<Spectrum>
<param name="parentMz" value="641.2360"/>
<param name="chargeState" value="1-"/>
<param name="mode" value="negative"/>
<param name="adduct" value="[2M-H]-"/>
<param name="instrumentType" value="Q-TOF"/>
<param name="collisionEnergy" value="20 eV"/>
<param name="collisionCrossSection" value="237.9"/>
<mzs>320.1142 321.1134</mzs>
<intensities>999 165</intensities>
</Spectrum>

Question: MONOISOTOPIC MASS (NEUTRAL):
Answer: 321.1212
Question: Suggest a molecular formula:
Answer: C16H19NO6
Question: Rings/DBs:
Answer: 8
